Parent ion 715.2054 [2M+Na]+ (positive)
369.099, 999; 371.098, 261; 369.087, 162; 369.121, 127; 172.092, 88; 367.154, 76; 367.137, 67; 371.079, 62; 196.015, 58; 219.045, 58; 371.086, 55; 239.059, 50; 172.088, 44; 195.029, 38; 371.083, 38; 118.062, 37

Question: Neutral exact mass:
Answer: 346.1084
Question: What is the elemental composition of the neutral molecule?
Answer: C18H19ClN2O3
Question: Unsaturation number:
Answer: 10
Question: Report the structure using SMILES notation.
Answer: CC(=O)Nc1ccc(Cl)c(C(=O)NCCOc2ccc(C)cc2)c1
Question: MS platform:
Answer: Bruker timsTOF Pro 2
Question: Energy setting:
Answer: 60 eV
Question: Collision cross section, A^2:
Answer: 257.5
